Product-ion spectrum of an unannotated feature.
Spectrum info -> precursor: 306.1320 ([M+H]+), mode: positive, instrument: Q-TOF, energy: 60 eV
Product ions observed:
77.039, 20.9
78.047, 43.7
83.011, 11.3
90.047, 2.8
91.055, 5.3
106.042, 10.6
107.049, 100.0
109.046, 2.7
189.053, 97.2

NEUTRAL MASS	305.1239
PRECURSOR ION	C14H19F3NO3+
DIAGNOSTIC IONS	107.049 = hydroxybenzyl, 91.055 = benzyl/tropylium, 77.039 = phenyl
FORMULA	C14H18F3NO3
SMILES	CN(Cc1ccc(OCC(F)(F)F)cc1)C1COCC1O
